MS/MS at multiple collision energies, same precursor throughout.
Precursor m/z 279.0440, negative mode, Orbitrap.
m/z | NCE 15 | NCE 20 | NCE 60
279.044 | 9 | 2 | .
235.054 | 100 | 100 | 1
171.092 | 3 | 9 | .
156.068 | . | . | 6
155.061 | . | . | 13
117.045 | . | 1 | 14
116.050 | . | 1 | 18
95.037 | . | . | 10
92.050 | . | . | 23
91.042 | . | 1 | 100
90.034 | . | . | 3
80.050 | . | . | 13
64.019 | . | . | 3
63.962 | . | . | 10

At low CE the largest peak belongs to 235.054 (C11H11N2O2S-); by high CE, 91.042 (C6H5N-) is largest.
Adduct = [M-H]-
Formula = C12H12N2O4S
Smiles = C(=O)(O)c1cc(S(=O)(=O)Nc2ccccc2)cn1C
